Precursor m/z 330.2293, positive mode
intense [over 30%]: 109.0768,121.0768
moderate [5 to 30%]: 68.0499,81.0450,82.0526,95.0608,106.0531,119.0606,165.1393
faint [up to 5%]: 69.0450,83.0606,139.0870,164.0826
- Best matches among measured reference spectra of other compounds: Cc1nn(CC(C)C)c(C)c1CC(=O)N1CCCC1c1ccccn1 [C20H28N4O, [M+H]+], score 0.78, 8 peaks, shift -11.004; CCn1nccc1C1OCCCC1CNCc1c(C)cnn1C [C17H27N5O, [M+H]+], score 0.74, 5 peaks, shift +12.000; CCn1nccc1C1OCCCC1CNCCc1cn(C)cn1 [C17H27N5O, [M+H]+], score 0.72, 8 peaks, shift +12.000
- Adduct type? [M+H]+
- Monoisotopic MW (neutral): 329.2216
- Formulas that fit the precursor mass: C10H29ClFN9 (+0.5 ppm), C18H27N5O (+1.4 ppm), C17H32ClN3O (-4.2 ppm), C17H31NO5 (+5.5 ppm), C15H31N5OS (-8.8 ppm); 11 CHNOPSFCl formulas within 10 ppm
- Formula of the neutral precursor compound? C18H27N5O
- Product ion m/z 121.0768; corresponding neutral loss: C11H19N3O
- Report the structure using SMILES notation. Cc1nn(CC(C)C)c(C)c1CC(=O)NC1CCc2nccn2C1
- Instrument: Bruker timsTOF Pro 2
- Energy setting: 60 eV
- Collision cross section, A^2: 185.3
